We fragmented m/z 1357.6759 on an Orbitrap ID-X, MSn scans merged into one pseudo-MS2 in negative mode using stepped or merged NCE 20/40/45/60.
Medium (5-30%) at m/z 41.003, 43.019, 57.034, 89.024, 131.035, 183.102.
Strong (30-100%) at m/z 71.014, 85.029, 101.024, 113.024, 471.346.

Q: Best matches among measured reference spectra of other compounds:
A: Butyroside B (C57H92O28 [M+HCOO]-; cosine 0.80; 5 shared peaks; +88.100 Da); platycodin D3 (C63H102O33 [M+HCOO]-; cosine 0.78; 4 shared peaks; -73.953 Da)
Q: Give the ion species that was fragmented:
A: [M-H]-
Q: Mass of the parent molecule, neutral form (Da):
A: 1358.6871
Q: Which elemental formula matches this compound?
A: C67H106O28
Q: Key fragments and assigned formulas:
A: 471.346 C30H47O4-, 113.024 C5H5O3-, 101.024 C4H5O3-, 85.029 C4H5O2-, 71.014 C3H3O2-
Q: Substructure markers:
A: 113.024 = hexuronic-acid or hexose ring fragment
Q: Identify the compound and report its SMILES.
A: C=CC(C)(O)CCC=C(C)C(=O)OC1CC2(C(=O)O)CCC3(C)C(=CCC4C5(C)CCC(OC6OC(COC7OCC(O)C(O)C7O)C(O)C(OC7OCC(O)C(O)C7O)C6OC6OC(CO)C(O)C(O)C6OC6OCC(O)C(O)C6O)C(C)(C)C5CCC43C)C2CC1(C)C
